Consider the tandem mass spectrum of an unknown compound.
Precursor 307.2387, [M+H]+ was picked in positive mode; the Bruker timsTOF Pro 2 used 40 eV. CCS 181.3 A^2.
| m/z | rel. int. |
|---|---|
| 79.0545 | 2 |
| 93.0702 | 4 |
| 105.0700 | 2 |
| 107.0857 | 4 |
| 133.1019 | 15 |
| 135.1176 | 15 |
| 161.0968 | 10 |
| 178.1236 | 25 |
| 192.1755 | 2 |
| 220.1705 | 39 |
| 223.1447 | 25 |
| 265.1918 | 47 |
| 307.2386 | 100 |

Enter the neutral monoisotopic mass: 306.2307
Precursor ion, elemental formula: C18H31N2O2+
What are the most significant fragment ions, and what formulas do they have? 265.1918 C15H25N2O2+; 223.1447 C12H19N2O2+; 220.1705 C14H22NO+; 178.1236 C11H16NO+; 135.1176 C10H15+
So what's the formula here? C18H30N2O2
How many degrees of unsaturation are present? 5
Which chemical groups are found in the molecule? amide
Predicted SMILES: CCCNC(=O)C12CC3CC(C1)CC(C(=O)NCCC)(C3)C2
